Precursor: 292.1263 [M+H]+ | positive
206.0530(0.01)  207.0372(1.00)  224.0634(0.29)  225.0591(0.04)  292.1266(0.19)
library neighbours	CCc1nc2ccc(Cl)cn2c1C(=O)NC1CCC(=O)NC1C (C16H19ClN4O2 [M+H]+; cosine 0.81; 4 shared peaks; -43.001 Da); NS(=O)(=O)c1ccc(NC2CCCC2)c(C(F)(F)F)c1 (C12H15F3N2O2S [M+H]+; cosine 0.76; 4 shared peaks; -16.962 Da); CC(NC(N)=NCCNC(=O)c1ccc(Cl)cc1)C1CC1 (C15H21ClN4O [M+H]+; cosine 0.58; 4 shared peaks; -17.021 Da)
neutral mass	291.1183
formula	C15H15F2N3O
name	N-cyclopentyl-1-(2,4-difluorophenyl)-1H-pyrazole-3-carboxamide
smiles	O=C(NC1CCCC1)c1ccn(-c2ccc(F)cc2F)n1
instrument	Bruker timsTOF Pro 2
collision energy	20 eV
ccs	167.8
